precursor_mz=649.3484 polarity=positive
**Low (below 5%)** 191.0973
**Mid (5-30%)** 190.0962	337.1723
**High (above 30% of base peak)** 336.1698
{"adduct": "[2M+Na]+", "formula": "C18H23N3O2", "smiles": "Cc1cccc2c1OCCC2NC(=O)c1cc(C(C)C)n(C)n1", "instrument": "Bruker timsTOF Pro 2", "collision_energy": "60 eV", "ccs": "274.6"}
